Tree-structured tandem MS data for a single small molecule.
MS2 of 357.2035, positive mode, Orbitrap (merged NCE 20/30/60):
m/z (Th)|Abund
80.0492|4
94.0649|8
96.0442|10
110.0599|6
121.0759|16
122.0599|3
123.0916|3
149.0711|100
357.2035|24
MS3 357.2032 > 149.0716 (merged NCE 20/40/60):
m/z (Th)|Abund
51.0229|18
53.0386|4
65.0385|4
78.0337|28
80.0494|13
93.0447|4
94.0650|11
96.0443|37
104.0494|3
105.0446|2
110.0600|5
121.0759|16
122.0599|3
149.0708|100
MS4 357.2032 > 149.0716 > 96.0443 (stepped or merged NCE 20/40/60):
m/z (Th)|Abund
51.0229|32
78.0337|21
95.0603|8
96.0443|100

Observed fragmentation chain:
C18H25N6O2+ -(C10H16N4O)-> C8H9N2O+ -(C3H3N)-> C5H6NO+
1. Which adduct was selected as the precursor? [M+H]+
2. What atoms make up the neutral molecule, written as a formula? C18H24N6O2
3. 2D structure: CN(C)c1ncccc1C(=O)NCC1CCC(c2nc(C3CC3)n[nH]2)O1
